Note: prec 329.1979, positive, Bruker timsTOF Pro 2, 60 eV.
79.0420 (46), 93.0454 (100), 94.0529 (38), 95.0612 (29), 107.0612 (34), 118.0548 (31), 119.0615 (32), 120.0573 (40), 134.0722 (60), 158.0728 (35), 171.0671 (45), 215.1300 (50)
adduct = [M+H]+
candidate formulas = C11H24N10S (0.0 ppm), C18H24N4O2 (+2.1 ppm), C13H30FN2O4P (-6.4 ppm), C16H23F3N4 (+9.6 ppm); 29 CHNOPSFCl formulas within 10 ppm
formula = C18H24N4O2
fragments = 215.1300 C12H15N4+; 134.0722 C7H8N3+; 79.0420 C5H5N+
smiles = CCC(OC1CCCC1)C(=O)Nc1cc(C)nn1-c1ccncc1
name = 2-(cyclopentyloxy)-N-[3-methyl-1-(pyridin-4-yl)-1H-pyrazol-5-yl]butanamide
